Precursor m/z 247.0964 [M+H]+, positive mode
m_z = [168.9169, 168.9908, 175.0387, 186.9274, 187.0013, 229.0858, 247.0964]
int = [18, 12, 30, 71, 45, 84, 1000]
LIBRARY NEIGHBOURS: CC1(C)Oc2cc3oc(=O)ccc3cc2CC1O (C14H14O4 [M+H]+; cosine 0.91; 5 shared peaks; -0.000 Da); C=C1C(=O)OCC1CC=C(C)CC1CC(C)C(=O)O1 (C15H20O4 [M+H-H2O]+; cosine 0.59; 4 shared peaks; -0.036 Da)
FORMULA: C14H14O4
PRECURSOR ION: C14H15O4+
FRAGMENTS: 229.0858 C14H13O3+; 175.0387 C10H7O3+
NEUTRAL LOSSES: H2O (water) to 229.0858
CLASS: Phenylpropanoids and polyketides > Coumarins and derivatives > Furanocoumarins
NAME: Nodakenetin
SMILES: O1c2cc3oc(=O)ccc3cc2CC1C(C)(C)O
REPORTED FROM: Angelica gigas, Angelica decursiva, Angelica dahurica and 51 more
INSTRUMENT: Orbitrap ID-X
COLLISION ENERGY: 20% (normalized)
